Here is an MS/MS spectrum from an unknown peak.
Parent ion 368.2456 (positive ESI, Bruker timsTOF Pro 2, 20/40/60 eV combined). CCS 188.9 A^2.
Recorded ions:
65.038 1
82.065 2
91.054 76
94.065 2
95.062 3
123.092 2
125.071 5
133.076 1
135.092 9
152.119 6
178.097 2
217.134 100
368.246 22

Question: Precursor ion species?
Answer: [M+H]+
Question: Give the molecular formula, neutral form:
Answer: C21H29N5O
Question: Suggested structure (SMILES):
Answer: Cn1cc(C2CCN(C(=O)NCC3CCN(Cc4ccccc4)C3)C2)cn1
